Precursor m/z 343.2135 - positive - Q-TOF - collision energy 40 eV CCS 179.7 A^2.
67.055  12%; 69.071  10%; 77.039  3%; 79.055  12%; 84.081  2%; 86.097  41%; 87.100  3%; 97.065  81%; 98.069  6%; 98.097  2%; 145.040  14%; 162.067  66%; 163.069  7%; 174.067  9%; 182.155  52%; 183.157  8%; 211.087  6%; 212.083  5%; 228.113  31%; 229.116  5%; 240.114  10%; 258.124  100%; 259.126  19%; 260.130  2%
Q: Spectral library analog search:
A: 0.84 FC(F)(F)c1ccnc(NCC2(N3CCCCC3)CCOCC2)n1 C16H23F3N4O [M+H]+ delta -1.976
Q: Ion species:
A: [M+H]+
Q: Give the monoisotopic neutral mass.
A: 342.2056
Q: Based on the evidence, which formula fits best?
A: C19H26N4O2
Q: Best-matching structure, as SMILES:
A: O=c1[nH]c(NCC2(N3CCCCC3)CCOCC2)nc2ccccc12
